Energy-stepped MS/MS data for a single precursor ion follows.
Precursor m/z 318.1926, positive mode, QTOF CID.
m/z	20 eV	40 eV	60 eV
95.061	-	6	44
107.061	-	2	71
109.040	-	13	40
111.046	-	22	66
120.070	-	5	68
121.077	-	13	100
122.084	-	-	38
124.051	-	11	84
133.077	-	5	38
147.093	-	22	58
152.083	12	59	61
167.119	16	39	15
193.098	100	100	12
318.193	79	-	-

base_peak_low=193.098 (C10H13N2O2+); base_peak_high=121.077 (C7H9N2+)
Which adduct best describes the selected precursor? [M+H]+
Annotate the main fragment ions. 193.098 C10H13N2O2+; 167.119 C9H15N2O+; 152.083 C7H10N3O+; 147.093 C9H11N2+; 133.077 C8H9N2+; 124.051 C5H6N3O+; 122.084 C7H10N2+; 121.077 C7H9N2+
Which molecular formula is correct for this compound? C16H23N5O2
SMILES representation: CCc1cc(NC(=O)C2CCCOC2c2nccn2C)n(C)n1
